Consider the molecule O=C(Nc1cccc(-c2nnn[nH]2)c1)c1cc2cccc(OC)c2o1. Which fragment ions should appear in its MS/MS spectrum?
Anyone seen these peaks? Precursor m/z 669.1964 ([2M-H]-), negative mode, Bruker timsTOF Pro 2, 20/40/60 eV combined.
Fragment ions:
peaks = [
    (133.030, 0.30, "C8H5O2-"),
    (220.053, 0.02),
    (263.057, 0.04),
    (278.083, 0.19),
    (306.089, 0.11),
    (334.095, 1.00, "C17H12N5O3-")
]
